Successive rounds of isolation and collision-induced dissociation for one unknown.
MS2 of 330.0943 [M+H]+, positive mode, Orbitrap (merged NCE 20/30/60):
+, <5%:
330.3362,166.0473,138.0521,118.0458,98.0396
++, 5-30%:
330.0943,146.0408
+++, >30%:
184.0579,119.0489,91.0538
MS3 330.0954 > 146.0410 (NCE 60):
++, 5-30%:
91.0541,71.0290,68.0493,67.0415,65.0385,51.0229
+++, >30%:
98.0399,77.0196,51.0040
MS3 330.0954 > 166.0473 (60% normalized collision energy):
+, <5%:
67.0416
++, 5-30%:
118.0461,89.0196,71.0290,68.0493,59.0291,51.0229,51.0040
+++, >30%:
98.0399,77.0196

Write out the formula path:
C15H15F3NO4+ -(C9H9FO3)-> C6H6F2NO+
C15H15F3NO4+ -(C9H8O3)-> C6H7F3NO+
{"formula": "C15H14F3NO4", "smiles": "O=C(C1COc2ccccc21)N1CCC(C(=O)O)(C(F)(F)F)C1"}
